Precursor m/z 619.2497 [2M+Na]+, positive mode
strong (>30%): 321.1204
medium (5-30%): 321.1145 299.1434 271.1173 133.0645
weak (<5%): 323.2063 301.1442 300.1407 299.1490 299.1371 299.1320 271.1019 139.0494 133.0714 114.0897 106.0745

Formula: C17H18N2O3
Smiles: CCOc1ccc(C(=O)NC2CCOc3ccccc32)cn1
Instrument: Bruker timsTOF Pro 2
Collision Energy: 40 eV
Ccs: 243.3
